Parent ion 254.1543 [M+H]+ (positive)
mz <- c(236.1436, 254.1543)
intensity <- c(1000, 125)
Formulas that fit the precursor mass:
C9H21ClFN5 (+0.3 ppm), C17H19NO (+1.4 ppm), C14H20FNO2 (-3.1 ppm), C9H23N3O3S (+4.0 ppm); 5 CHNOPSFCl formulas within 5 ppm
Deduce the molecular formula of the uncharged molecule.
C17H19NO
For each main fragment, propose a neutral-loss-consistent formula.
236.1436 C17H18N+
Any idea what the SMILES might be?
OC(c1ccccc1)(c1ccccc1)C1CCCN1
Instrument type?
Orbitrap ID-X
CE:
15% (normalized)
